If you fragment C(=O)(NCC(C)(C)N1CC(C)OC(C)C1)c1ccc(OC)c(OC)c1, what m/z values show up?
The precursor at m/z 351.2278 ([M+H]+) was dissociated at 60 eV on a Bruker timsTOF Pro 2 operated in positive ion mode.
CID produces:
> 30 %: 165.055 [C9H9O3+]; 137.060 [C8H9O2+]; 77.039 [C6H5+] | 5–30 %: 122.037 [C7H6O2+]; 94.042 [C6H6O+]; 79.054 [C6H7+]; 109.065 [C7H9O+]; 121.029 [C7H5O2+]; 98.097 [C6H12N+] | ≤ 5 %: 124.052 [C7H8O2+]; 66.047 [C5H6+]; 92.026 [C6H4O+]; 81.070 [C6H9+]; 107.013; 107.049 [C7H7O+]; 105.034 [C7H5O+]; 135.044 [C8H7O2+]; 65.039 [C5H5+]
Collision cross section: 192.5
